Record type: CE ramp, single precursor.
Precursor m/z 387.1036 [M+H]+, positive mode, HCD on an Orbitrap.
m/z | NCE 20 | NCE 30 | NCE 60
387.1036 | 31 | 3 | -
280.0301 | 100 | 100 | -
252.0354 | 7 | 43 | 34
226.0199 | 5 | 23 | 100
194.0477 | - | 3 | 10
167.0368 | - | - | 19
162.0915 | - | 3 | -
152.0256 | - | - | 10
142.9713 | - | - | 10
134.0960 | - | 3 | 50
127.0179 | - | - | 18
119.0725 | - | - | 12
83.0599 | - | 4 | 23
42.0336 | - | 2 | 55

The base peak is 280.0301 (C12H11ClN3OS+) when the collision energy is low and 226.0199 (C9H9ClN3S+) when it is high.
1. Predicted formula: C19H19ClN4OS
2. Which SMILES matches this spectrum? Cc1ccc(NC(=O)C(C)Sc2nnc(C)n2-c2cccc(Cl)c2)cc1
